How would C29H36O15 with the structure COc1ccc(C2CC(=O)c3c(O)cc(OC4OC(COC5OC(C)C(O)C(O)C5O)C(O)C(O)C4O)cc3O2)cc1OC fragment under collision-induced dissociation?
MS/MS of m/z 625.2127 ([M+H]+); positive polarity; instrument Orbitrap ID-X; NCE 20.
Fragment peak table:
"MZ","Rel. Int."
"71.049","9.5"
"85.028","18.8"
"129.054","15.3"
"147.065","4.6"
"195.028","3.3"
"263.055","5.2"
"281.066","4.5"
"317.102","100.0"
"359.113","5.8"
"383.113","3.6"
"427.139","5.0"
"445.150","2.9"
